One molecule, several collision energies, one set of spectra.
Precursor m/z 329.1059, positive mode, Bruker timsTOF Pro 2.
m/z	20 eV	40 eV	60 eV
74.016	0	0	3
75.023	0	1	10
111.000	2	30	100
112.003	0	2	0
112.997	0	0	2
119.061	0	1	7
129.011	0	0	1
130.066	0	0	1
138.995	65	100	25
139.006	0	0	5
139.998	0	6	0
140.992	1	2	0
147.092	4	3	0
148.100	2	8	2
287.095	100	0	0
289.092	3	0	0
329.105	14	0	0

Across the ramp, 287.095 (C16H16ClN2O+) is the base peak at the low end and 111.000 (C6H4Cl+) at the high end.
Question: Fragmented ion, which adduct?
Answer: [M+H]+
Question: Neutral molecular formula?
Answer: C18H17ClN2O2
Question: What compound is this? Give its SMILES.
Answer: CC(=O)N1CCCN(C(=O)c2cccc(Cl)c2)c2ccccc21
